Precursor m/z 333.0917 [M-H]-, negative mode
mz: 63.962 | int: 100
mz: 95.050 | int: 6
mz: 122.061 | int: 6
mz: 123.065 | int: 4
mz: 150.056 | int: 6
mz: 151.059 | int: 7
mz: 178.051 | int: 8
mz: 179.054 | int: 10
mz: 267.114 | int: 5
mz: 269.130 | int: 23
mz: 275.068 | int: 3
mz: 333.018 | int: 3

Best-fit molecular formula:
C16H18N2O4S
Ion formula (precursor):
C16H17N2O4S-
Major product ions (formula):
269.130 C16H17N2O2-, 267.114 C16H15N2O2-, 122.061 C7H8NO-, 95.050 C6H7O-, 63.962 O2S-
Key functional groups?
amide, aniline nitrogen, sulfonamide, benzene ring, furan
Molecular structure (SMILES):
Cc1cc(C(=O)Nc2ccc(N3CCCS3(=O)=O)cc2)c(C)o1
Instrument:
Orbitrap ID-X
Energy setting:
NCE 20/30/60 merged
